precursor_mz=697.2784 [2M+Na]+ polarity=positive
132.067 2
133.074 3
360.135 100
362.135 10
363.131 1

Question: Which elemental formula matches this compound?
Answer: C16H23N3O3S
Question: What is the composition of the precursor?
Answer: C32H46N6NaO6S2+
Question: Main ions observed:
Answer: 360.135 C16H23N3NaO3S+; 133.074 C6H10N2Na+
Question: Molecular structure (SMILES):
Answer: CCC(O)CN(c1ccccc1)S(=O)(=O)c1c[nH]c(C(C)C)n1
Question: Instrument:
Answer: Bruker timsTOF Pro 2
Question: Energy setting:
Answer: stepped 20/40/60 eV
Question: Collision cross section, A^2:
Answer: 257.2
